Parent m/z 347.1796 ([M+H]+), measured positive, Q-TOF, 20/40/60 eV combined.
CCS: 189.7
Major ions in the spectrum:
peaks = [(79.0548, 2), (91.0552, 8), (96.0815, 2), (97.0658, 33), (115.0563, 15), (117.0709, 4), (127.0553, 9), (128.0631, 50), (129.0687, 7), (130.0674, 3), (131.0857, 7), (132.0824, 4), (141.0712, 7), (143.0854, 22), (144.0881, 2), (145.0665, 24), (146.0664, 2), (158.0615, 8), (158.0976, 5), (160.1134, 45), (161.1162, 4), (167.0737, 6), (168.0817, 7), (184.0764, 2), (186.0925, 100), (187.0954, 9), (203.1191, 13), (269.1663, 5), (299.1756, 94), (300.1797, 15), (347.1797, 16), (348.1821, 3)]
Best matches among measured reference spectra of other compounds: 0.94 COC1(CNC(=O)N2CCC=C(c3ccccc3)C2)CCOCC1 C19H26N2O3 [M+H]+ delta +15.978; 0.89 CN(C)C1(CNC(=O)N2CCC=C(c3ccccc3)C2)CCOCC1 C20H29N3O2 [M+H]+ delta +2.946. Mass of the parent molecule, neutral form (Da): 346.1715. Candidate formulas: C19H26N2O2S (+2.4 ppm), C17H28FO4P (+4.0 ppm), C21H24F2O2 (-6.1 ppm), C20H27O3P (+7.3 ppm), C9H21F3N8O3 (+10.0 ppm); 56 CHNOPSFCl formulas within 10 ppm. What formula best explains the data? C19H26N2O2S. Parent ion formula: C19H27N2O2S+. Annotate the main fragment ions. 299.1756 C18H23N2O2+; 186.0925 C12H12NO+; 128.0631 C10H8+. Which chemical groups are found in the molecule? urea, thioether, benzene ring. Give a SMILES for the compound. CSC1(CNC(=O)N2CCC=C(c3ccccc3)C2)CCOCC1.
